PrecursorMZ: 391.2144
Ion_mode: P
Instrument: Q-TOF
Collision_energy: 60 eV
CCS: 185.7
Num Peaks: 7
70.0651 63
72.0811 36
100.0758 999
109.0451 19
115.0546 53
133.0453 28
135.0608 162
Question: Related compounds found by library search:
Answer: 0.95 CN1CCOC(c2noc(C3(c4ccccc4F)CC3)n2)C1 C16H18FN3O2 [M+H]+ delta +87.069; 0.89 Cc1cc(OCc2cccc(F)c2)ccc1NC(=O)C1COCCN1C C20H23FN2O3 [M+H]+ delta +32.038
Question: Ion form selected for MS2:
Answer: [M+H]+
Question: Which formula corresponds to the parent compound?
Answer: C20H27FN4O3
Question: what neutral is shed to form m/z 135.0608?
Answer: C11H20N4O3
Question: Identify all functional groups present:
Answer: amide, tertiary amine, urea, benzene ring, piperazine, morpholine, aryl fluoride
Question: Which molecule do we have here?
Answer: N-(4-fluoro-2,3-dihydro-1H-inden-1-yl)-4-[2-(morpholin-4-yl)acetyl]piperazine-1-carboxamide
Question: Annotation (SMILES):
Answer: O=C(CN1CCOCC1)N1CCN(C(=O)NC2CCc3c(F)cccc32)CC1
